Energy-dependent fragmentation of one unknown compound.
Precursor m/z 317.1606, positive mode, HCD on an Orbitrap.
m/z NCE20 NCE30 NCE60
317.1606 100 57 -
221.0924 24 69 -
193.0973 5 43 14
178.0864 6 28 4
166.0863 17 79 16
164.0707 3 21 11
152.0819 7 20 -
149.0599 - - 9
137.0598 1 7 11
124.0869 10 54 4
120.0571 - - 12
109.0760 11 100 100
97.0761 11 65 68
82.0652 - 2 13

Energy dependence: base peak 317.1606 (C16H21N4O3+) at low CE -> 109.0760 (C6H9N2+) at high CE.
1. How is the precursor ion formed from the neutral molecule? [M+H]+
2. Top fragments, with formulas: 221.0924 C11H13N2O3+, 193.0973 C10H13N2O2+, 166.0863 C9H12NO2+, 164.0707 C9H10NO2+, 152.0819 C7H10N3O+, 137.0598 C8H9O2+, 124.0869 C6H10N3+, 120.0571 C8H8O+
3. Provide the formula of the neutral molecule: C16H20N4O3
4. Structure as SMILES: COc1ccc(C=NNC(=O)Cn2nc(C)cc2C)c(OC)c1
